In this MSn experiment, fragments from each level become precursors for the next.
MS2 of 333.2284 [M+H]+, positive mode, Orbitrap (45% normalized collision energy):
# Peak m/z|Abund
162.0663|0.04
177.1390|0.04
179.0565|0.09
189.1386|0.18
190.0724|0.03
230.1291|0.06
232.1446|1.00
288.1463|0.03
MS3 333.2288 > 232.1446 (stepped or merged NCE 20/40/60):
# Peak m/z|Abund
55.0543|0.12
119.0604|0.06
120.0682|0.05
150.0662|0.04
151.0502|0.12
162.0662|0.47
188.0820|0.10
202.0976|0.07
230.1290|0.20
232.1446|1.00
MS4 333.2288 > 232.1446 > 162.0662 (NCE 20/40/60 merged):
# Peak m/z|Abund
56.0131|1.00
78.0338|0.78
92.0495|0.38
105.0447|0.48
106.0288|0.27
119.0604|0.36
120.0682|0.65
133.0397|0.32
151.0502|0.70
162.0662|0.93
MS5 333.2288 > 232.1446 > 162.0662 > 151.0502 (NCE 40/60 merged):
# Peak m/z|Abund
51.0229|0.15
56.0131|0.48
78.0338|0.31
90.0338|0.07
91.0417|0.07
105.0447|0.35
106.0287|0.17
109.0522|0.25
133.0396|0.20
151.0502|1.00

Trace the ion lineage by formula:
C18H29N4O2+ -(C5H11NO)-> C13H18N3O+ -(C5H10)-> C8H8N3O+
- What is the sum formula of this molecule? C18H28N4O2
- Report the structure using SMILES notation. CC1CCN(c2ccc(CNC(=O)N3CCC(O)CC3)cn2)CC1
